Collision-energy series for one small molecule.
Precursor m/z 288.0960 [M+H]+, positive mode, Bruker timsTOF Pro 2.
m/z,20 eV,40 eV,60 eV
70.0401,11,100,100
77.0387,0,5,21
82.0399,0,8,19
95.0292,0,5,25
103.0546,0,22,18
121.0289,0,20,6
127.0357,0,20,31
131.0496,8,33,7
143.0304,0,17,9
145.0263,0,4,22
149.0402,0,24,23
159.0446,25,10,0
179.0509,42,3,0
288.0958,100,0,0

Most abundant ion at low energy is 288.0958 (C12H13F3N3O2+); at high energy it is 70.0401 (C2H4N3+).
Q: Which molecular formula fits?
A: C12H12F3N3O2
Q: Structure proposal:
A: OC(COc1ccccc1C(F)(F)F)Cn1cnnc1
